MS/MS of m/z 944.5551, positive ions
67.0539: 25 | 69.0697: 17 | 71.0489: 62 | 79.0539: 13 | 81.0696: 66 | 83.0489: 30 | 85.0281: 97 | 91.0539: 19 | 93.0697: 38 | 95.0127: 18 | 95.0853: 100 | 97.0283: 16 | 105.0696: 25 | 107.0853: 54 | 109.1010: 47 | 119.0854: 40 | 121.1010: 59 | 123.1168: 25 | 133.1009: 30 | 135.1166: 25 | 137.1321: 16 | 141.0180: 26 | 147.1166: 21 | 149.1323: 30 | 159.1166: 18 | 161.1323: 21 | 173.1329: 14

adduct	[M+NH4]+
neutral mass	926.5239
formula	C48H78O17
fragments	133.1009 C10H13+, 121.1010 C9H13+, 119.0854 C9H11+, 109.1010 C8H13+, 85.0281 C4H5O2+, 83.0489 C5H7O+, 81.0696 C6H9+, 71.0489 C4H7O+
class	Terpene glycosides
groups	carboxylic acid, alcohol, glycoside
smiles	CC1OC(OC2C(OC3C(OC4CCC5(C)C(CCC6(C)C5CC=C5C7CC(C)(C)CC(O)C7(C)CCC56C)C4(C)C)OC(C(=O)O)C(O)C3O)OC(CO)C(O)C2O)C(O)C(O)C1O
main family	Fabaceae
instrument	Orbitrap ID-X
collision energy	NCE 60
